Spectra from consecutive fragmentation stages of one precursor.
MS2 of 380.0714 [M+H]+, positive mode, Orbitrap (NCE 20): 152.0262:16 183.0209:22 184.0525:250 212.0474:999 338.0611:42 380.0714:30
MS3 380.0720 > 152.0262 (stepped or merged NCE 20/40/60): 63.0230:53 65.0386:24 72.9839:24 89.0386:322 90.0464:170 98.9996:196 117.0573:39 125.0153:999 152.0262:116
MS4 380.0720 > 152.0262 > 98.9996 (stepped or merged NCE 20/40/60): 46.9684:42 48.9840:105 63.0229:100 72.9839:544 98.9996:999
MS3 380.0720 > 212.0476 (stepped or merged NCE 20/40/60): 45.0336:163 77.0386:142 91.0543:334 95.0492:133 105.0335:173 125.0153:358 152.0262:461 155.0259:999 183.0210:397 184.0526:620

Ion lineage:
C18H19ClNO4S+ -(C10H12O4S)-> C8H7ClN+ -(C3H3N)-> C5H4Cl+
C18H19ClNO4S+ -(C8H8O2S)-> C10H11ClNO2+
FORMULA	C18H18ClNO4S
SMILES	COC(=O)C(c1ccccc1Cl)N1CCc2sc(OC(C)=O)cc2C1
NAME	vicagrel
